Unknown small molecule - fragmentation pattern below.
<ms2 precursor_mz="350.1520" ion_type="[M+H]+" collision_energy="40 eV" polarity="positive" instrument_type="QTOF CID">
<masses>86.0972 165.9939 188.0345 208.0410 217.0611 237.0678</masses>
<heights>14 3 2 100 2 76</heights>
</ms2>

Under [M+H]+, neutral M equals 350.1520 - 1.0073 = 349.1447 Da.
Accurate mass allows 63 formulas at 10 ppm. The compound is C15H22F3N3OS (+3.3 ppm, 5 rings plus double bonds).
Major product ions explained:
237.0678 C9H12F3N2S+, loss of C6H11NO
208.0410 C8H9F3NS+, loss of C7H14N2O
86.0972 C5H12N+, loss of C10H11F3N2OS; leucine/isoleucine immonium
Proposed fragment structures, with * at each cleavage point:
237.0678 *N1CCCC(c2nc(C(F)(F)F)cs2)C1
86.0972 *C(N)CC(C)C
Answer: C15H22F3N3OS, CC(C)CC(N)C(=O)N1CCCC(c2nc(C(F)(F)F)cs2)C1
